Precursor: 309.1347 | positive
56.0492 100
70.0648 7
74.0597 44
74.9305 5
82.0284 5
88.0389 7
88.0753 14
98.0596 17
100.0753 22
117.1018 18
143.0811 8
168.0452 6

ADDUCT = [M+H]+
FORMULA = C14H17FN4O3
PRECURSOR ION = C14H18FN4O3+
SMILES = C(N)C1CN(C(=O)NCc2noc3ccc(F)cc23)CCO1
INSTRUMENT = Orbitrap ID-X
COLLISION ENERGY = NCE 60
